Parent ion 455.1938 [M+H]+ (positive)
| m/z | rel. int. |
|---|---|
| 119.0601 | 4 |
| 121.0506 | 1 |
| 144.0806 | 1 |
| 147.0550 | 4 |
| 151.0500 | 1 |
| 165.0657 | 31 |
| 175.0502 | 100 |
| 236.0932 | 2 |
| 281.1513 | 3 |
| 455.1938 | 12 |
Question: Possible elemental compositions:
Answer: C24H22N8O2 (-0.1 ppm), C26H25F3N2O2 (-0.6 ppm), C17H34ClF3N2O4S (-3.2 ppm); 112 CHNOPSFCl formulas within 5 ppm
Question: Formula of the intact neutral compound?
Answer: C24H22N8O2
Question: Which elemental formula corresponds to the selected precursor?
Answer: C24H23N8O2+
Question: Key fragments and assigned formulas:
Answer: 281.1513 C15H17N6+, 175.0502 C9H7N2O2+, 147.0550 C8H7N2O+, 119.0601 C7H7N2+
Question: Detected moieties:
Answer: amide, aniline nitrogen, benzene ring, imidazole, pyrazole, pyrimidine
Question: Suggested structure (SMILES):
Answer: Cn1c(=O)[nH]c2ccc(C(=O)NCCC3CN(c4ncnc5[nH]ncc45)c4ccccc43)cc21
Question: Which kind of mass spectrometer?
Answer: Orbitrap ID-X
Question: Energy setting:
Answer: NCE 20/45/60 merged
